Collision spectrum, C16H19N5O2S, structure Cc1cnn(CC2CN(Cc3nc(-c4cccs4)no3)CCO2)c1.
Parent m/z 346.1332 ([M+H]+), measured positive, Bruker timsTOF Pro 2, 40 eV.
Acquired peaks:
82.0657: 3 = C5H8N+
84.0812: 5 = C5H10N+
95.0607: 4 = C5H7N2+
109.0763: 3 = C6H9N2+
112.0762: 100 = C6H10NO+
121.0767: 10 = C7H9N2+
123.0919: 2 = C7H11N2+
139.0873: 23 = C7H11N2O+
151.0871: 8 = C8H11N2O+
194.1299: 75 = C10H16N3O+
Collision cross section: 177.6
